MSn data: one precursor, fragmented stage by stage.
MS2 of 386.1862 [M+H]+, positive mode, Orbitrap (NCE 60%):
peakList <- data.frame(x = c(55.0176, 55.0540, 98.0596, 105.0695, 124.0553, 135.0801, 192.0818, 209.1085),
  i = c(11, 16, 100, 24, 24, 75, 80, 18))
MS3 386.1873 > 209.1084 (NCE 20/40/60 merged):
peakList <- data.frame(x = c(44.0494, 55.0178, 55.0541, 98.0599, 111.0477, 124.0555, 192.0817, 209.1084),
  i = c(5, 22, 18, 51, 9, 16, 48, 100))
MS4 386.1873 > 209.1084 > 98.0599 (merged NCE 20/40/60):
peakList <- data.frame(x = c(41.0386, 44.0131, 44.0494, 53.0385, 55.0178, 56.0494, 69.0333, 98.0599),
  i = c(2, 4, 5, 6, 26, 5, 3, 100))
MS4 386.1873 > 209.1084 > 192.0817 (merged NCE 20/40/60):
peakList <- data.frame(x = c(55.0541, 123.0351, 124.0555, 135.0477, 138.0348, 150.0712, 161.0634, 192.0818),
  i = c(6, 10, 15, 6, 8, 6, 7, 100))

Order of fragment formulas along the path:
C21H25FN3O3+ -(C10H11NO2)-> C11H14FN2O+ -(C6H6FN)-> C5H8NO+
C21H25FN3O3+ -(C10H11NO2)-> C11H14FN2O+ -(H3N)-> C11H11FNO+
FORMULA: C21H24FN3O3
SMILES: COc1ccc(CCNC(=O)NCC2CC(=O)N(c3ccc(F)cc3)C2)cc1
